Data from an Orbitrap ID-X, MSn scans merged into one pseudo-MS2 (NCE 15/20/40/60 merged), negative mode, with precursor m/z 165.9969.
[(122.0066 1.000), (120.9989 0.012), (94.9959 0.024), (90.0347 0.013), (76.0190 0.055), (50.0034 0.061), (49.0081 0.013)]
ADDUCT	[M-H]-
CANDIDATE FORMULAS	C7H5NO2S (+0.5 ppm)
FORMULA	C7H5NO2S
FRAGMENTS	122.0066 C6H4NS-
NEUTRAL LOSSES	CO2 (carbon dioxide) to 122.0066
RDBE	6
SMILES	N#CCc1ccsc1C(=O)O
NAME	3-(cyanomethyl)thiophene-2-carboxylic acid
